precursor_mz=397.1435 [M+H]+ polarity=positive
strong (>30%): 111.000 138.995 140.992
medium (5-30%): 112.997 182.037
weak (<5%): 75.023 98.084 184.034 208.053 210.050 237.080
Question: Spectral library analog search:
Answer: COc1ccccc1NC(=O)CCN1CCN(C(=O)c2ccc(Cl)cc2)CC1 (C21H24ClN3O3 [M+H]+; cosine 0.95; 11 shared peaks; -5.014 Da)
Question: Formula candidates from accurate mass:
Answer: C21H21ClN4O2 (+2.3 ppm), C10H20F4N6O6 (-4.6 ppm), C17H19F3N6S (+4.6 ppm); 157 CHNOPSFCl formulas within 10 ppm
Question: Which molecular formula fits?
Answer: C21H21ClN4O2
Question: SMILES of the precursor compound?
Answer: c1c(Cl)cccc1C(=O)N1CCN(Cc2nnc(-c3ccccc3C)o2)CC1
Question: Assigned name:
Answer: 1-(3-chlorobenzoyl)-4-{[5-(2-methylphenyl)-1,3,4-oxadiazol-2-yl]methyl}piperazine
Question: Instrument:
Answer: Bruker timsTOF Pro 2
Question: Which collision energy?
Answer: 60 eV
Question: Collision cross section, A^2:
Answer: 202.6
